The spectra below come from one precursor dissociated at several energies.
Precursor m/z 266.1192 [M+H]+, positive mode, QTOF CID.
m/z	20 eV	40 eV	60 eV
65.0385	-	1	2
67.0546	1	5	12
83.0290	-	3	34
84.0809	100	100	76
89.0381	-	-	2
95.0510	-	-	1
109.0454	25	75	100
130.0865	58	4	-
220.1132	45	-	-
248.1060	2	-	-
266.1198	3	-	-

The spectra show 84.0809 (C5H10N+) as the strongest signal at low energy, with 109.0454 (C7H6F+) taking its place at high energy.
1. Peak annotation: 220.1132 C13H15FNO+, 130.0865 C6H12NO2+, 109.0454 C7H6F+, 84.0809 C5H10N+, 67.0546 C5H7+
2. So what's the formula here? C14H16FNO3
3. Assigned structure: O=C(Cc1cccc(F)c1)NC1(C(=O)O)CCCC1
